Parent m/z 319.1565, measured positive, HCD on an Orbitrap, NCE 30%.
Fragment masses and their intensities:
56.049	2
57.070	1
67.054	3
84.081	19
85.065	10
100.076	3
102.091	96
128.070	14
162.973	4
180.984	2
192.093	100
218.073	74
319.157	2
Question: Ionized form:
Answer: [M+H]+
Question: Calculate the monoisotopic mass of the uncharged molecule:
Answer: 318.1492
Question: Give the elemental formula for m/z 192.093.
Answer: C10H11FN3+
Question: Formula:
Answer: C16H19FN4O2
Question: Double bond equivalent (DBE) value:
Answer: 9
Question: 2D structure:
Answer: c1(F)ccc(-c2cc(NC(=O)N3CCCC3CO)nn2C)cc1
Question: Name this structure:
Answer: N-[5-(4-fluorophenyl)-1-methyl-1H-pyrazol-3-yl]-2-(hydroxymethyl)pyrrolidine-1-carboxamide
